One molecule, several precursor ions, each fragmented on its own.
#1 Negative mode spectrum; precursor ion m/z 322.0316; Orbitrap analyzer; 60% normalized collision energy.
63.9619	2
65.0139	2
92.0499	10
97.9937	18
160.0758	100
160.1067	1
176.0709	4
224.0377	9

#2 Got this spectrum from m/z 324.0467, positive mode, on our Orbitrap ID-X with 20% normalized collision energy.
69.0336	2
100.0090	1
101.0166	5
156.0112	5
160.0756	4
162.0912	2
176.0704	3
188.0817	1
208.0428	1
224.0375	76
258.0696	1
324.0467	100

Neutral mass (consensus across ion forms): 323.0389 from 322.0316 as [M-H]-; 323.0394 from 324.0467 as [M+H]+
{"formula": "C13H13N3O3S2", "fragments": "from the [M-H]- precursor, 224.0377 C10H10NO3S-, 160.0758 C10H10NO-, 97.9937 C3H2N2S-, 92.0499 C6H6N-", "smiles": "c1csc(NS(=O)(=O)c2ccc(NC(=O)C3CC3)cc2)n1"}
